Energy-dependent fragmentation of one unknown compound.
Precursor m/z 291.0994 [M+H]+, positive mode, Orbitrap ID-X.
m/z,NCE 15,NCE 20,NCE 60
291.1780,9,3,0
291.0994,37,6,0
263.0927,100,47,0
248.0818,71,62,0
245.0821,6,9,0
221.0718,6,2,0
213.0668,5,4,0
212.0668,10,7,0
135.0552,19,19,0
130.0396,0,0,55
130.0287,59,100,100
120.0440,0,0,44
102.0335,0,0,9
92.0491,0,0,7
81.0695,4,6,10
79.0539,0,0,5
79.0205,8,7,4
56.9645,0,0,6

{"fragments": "130.0396 C7H4N3+, 130.0287 C8H4NO+, 120.0440 C7H6NO+", "formula": "C15H10N6O", "smiles": "N#Cc1cccc(C(=O)Nc2cccc(-c3nn[nH]n3)c2)c1"}
